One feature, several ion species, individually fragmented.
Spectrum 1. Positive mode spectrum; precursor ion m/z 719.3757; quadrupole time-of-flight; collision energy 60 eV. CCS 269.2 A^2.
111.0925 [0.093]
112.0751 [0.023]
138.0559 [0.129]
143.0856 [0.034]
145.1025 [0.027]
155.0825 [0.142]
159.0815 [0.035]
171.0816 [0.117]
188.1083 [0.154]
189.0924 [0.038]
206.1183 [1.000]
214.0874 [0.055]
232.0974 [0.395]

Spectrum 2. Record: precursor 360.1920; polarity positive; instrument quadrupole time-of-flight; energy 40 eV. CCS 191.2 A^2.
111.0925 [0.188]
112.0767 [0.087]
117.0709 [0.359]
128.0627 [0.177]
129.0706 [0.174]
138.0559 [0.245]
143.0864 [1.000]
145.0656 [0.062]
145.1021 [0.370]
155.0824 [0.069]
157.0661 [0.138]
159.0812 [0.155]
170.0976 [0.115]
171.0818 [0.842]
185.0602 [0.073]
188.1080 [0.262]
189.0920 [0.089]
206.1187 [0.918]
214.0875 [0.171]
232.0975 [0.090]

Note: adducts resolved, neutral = 359.1842 from 719.3757 as [2M+H]+; 359.1847 from 360.1920 as [M+H]+.
Question: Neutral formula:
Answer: C19H25N3O4
Question: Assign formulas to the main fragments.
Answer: from the [M+H]+ precursor, 206.1187 C12H16NO2+, 171.0818 C12H11O+, 145.1021 C11H13+, 143.0864 C11H11+, 117.0709 C9H9+
Question: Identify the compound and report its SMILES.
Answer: NC(=O)C1CCC(NC(=O)N2CCC(c3ccccc3C(=O)O)CC2)C1
